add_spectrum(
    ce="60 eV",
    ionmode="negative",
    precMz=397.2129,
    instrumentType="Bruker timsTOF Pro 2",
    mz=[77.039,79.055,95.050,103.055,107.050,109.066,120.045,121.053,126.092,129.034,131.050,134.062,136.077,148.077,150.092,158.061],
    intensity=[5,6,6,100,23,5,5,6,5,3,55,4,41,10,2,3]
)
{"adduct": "[M-H]-", "formula": "C23H30N2O4", "name": "2-{3-oxo-3-[1-(piperidine-1-carbonyl)-6-azaspiro[2.5]octan-6-yl]propyl}benzoic acid", "smiles": "O=C(O)c1ccccc1CCC(=O)N1CCC2(CC1)CC2C(=O)N1CCCCC1"}
